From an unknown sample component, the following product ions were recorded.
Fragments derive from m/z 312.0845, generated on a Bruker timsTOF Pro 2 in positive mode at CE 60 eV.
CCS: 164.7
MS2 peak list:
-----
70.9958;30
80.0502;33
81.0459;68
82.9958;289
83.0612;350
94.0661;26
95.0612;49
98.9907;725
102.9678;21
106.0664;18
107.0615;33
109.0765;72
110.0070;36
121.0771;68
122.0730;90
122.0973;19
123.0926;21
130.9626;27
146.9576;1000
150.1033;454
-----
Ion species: [M+H]+
What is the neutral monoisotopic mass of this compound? 311.0762
List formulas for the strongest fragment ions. 150.1033 C8H12N3+, 146.9576 C4H3O2S2+, 122.0730 C6H8N3+, 121.0771 C7H9N2+, 109.0765 C6H9N2+, 83.0612 C4H7N2+, 82.9958 C4H3S+, 81.0459 C4H5N2+
Note: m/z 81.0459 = C4H5N2+
Proposed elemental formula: C13H17N3O2S2
Predicted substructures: sulfonamide, piperidine, thiophene, pyrazole
Propose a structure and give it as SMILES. Cn1nccc1C1CCCCN1S(=O)(=O)c1cccs1
